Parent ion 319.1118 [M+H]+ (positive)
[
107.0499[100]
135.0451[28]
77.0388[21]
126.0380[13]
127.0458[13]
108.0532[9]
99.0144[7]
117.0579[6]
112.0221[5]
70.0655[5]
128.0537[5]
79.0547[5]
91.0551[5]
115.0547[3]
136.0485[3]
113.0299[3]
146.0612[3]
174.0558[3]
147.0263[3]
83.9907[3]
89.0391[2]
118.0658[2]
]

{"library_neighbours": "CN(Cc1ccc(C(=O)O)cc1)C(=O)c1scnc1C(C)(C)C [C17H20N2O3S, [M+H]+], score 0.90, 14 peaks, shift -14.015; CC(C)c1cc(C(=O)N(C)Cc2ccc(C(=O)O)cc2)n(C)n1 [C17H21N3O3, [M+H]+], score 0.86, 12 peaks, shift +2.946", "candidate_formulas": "C9H24ClN4O2PS (-0.3 ppm), C10H17F3N2O6 (+2.1 ppm), C16H18N2O3S (+2.2 ppm); 66 CHNOPSFCl formulas within 10 ppm", "formula": "C16H18N2O3S", "diagnostic_ions": "91.0551 = benzyl/tropylium, 77.0388 = phenyl", "name": "4-{[N-methyl-1-(2-propyl-1,3-thiazol-5-yl)formamido]methyl}benzoic acid", "smiles": "CCCc1ncc(C(=O)N(C)Cc2ccc(C(=O)O)cc2)s1", "instrument": "Bruker timsTOF Pro 2", "collision_energy": "60 eV", "ccs": "179.7"}
